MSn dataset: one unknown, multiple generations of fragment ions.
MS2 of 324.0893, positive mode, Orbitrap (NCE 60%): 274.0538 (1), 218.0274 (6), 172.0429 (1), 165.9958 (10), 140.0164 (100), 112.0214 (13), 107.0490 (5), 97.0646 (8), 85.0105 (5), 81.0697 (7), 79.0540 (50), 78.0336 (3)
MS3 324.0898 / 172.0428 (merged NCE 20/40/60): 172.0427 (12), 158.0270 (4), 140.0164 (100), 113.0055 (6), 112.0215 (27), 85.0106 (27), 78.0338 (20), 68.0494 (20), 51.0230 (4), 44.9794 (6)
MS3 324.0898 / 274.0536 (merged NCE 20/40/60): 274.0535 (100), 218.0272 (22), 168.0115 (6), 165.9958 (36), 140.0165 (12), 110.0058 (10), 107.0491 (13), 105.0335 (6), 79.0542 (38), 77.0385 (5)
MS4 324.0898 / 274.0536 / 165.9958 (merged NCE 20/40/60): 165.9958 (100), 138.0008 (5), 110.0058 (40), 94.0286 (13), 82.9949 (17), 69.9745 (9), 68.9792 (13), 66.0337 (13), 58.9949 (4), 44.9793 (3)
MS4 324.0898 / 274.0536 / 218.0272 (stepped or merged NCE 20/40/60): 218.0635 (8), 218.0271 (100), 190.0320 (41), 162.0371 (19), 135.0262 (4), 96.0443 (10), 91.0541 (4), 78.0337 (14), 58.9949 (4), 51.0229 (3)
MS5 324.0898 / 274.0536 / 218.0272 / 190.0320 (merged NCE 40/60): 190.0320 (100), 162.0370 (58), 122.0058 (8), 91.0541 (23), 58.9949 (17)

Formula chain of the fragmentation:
C15H18NO5S+, minus C8H8O3 gives C7H10NO2S+
C15H18NO5S+, minus CH6O2 gives C14H12NO3S+, minus C7H8O gives C7H4NO2S+
C15H18NO5S+, minus CH6O2 gives C14H12NO3S+, minus C3H4O gives C11H8NO2S+, minus CO gives C10H8NOS+
- Precursor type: [M+H]+
- What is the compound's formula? C15H17NO5S
- Translate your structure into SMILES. COC(=O)c1cc(C)sc1NC(=O)C1CC=CCC1C(=O)O
